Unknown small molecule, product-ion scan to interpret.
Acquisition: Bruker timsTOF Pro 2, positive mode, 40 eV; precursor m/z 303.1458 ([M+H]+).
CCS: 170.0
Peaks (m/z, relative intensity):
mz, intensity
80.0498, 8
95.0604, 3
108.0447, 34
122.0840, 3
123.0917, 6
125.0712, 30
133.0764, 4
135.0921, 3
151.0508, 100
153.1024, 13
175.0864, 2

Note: [M+H]+ assumed; M = 303.1458 - 1.0073 = 302.1385 Da.
Mass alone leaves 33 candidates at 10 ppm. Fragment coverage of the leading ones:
C12H19FN4O4 -1.7 ppm, 99%
C15H18N4O3 +2.1 ppm, 100%
C13H23N2O4P -3.4 ppm, 99%
C9H19N8O2P +5.5 ppm, 100%
Candidate C15H18N4O3 preferred (+2.1 ppm, RDBE 9); candidates such as C9H19N8O2P achieve the same coverage only with more heteroatom kinds.
Diagnostic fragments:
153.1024 C8H13N2O+, loss of C7H6N2O2
151.0508 C7H7N2O2+, loss of C8H12N2O
125.0712 C6H9N2O+, loss of C9H10N2O2
108.0447 C6H6NO+, loss of C9H13N3O2
80.0498 C5H6N+, loss of C10H13N3O3
Which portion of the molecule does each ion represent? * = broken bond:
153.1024 *C1CCOC1c1ccnn1C
151.0508 *C(=O)Nc1nc(C)ccc1O
125.0712 *Nc1nc(C)ccc1O
108.0447 *c1nc(C)ccc1O
The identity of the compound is Cc1ccc(O)c(NC(=O)C2CCOC2c2ccnn2C)n1, formula C15H18N4O3.
